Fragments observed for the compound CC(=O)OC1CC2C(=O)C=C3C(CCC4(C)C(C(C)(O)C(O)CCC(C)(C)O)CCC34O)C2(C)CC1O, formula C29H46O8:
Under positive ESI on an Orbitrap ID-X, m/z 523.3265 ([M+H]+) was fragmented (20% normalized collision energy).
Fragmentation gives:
strong (>30%): 353.210 [C23H29O3+] 409.273 [C27H37O3+] 413.232 [C25H33O5+] 427.284 [C27H39O4+] 469.294 [C29H41O5+] 487.305 [C29H43O6+]
medium (5-30%): 99.080 [C6H11O+] 125.095 [C8H13O+] 127.111 [C8H15O+] 143.106 [C8H15O2+] 165.127 [C11H17O+] 191.106 [C12H15O2+] 283.169 [C19H23O2+] 285.185 [C19H25O2+] 301.179 [C19H25O3+] 335.201 345.206 [C21H29O4+] 391.263 445.294 [C27H41O5+] 463.305 [C27H43O6+]
